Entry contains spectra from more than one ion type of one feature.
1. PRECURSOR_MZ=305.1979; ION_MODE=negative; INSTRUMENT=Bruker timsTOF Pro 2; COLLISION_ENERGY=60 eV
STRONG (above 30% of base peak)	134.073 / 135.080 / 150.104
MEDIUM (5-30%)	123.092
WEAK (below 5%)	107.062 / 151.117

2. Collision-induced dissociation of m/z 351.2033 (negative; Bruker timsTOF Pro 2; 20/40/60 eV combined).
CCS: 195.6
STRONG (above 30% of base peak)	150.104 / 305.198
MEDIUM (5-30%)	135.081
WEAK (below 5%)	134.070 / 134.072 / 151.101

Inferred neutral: 306.2052 from 305.1979 as [M-H]-, 306.2051 from 351.2033 as [M+HCOO]-
- Anyone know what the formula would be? C16H26N4O2
- Which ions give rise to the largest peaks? from the [M+HCOO]- precursor, 305.198 C16H25N4O2-, 150.104 C8H12N3-
- SMILES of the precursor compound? CC(NC(=O)Nc1cnc(C(C)(C)C)nc1)C1CCOCC1
